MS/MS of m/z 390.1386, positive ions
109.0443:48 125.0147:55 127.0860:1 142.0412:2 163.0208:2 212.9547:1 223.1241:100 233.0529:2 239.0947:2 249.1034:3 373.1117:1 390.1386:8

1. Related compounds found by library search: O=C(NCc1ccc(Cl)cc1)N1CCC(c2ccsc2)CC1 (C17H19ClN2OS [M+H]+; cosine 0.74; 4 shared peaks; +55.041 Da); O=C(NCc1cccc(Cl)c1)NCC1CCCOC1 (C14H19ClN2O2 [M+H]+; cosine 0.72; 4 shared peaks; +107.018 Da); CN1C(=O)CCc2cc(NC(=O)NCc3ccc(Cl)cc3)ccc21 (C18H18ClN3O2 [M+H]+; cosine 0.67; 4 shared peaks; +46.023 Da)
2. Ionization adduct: [M+H]+
3. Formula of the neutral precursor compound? C20H21ClFN3O2
4. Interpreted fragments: 249.1034 C13H14FN2O2+; 223.1241 C12H16FN2O+; 109.0443 C7H6F+
5. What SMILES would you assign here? N(Cc1ccc(Cl)cc1)C(=O)NCC1CC(=O)N(Cc2ccc(F)cc2)C1
6. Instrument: Orbitrap ID-X
7. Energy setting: NCE 20%
